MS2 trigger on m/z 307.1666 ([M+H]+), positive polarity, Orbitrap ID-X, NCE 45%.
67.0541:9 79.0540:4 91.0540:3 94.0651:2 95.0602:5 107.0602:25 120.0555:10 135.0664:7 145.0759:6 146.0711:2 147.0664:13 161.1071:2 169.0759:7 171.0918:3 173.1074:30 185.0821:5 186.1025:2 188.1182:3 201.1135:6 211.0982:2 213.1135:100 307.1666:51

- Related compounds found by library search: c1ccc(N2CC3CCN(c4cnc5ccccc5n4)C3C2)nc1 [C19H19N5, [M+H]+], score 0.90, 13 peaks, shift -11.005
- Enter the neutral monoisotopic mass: 306.1593
- Formula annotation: C17H18N6
- What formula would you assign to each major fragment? 213.1135 C12H13N4+, 173.1074 C11H13N2+, 169.0759 C11H9N2+, 147.0664 C7H7N4+, 135.0664 C6H7N4+, 120.0555 C6H6N3+, 107.0602 C6H7N2+, 67.0541 C5H7+
- What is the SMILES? c1ccc(N2CC3CCN(c4ccc5nccn5n4)C3C2)nc1
